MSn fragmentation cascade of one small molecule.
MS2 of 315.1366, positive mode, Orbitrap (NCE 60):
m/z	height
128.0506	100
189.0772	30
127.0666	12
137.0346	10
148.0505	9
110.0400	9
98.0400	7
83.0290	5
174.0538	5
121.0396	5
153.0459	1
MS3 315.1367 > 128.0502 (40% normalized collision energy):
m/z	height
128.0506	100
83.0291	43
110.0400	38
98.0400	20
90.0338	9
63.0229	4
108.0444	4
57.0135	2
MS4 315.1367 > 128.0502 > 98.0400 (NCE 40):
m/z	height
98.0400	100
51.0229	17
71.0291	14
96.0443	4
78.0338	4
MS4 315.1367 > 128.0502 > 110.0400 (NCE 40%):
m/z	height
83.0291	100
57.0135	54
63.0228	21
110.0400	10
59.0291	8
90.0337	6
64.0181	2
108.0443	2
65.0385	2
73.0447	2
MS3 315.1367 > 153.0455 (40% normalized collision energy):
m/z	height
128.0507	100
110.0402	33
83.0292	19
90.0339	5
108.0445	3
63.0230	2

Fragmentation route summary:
C15H16FN6O+ -(C8H10N4)-> C7H6FN2O+
ADDUCT: [M+H]+
FORMULA: C15H15FN6O
SMILES: Cc1nn(C)c2ncc(NC(=O)NCc3ncccc3F)cc12
